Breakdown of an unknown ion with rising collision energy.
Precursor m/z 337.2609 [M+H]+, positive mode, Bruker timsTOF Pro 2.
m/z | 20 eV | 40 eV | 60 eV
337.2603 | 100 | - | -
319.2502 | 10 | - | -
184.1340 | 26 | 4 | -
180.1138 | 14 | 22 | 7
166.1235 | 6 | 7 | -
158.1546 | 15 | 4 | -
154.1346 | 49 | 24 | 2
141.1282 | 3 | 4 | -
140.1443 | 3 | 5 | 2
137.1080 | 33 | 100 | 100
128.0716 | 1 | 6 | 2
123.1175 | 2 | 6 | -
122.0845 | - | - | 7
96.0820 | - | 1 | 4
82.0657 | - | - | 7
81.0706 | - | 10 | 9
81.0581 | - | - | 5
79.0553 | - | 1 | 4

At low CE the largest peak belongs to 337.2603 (C18H33N4O2+); by high CE, 137.1080 (C8H13N2+) is largest.
fragments: 319.2502 C18H31N4O+, 184.1340 C10H18NO2+, 180.1138 C9H14N3O+, 158.1546 C9H20NO+, 154.1346 C8H16N3+, 137.1080 C8H13N2+, 81.0706 C6H9+
formula: C18H32N4O2
smiles: Cc1nn(C)c(C)c1CCNC(=O)N1CCCC1(CO)CC(C)C
